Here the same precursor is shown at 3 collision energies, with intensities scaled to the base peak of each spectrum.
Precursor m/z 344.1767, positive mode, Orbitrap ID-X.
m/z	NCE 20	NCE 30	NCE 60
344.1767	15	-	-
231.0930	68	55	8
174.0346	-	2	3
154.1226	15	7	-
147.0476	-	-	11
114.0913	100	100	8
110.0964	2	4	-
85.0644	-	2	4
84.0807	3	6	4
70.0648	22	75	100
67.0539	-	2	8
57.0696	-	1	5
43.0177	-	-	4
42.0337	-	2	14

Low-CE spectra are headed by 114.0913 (C6H12NO+); high-CE spectra are headed by 70.0648 (C4H8N+).
Question: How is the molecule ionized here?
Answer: [M+H]+
Question: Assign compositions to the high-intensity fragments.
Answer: 231.0930 C13H12FN2O+; 154.1226 C9H16NO+; 147.0476 C9H6FN+; 114.0913 C6H12NO+; 70.0648 C4H8N+; 42.0337 C2H4N+
Question: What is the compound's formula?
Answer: C19H22FN3O2
Question: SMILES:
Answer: O=C(NCC1CCN1C1CCOCC1)c1cc(F)c2ncccc2c1
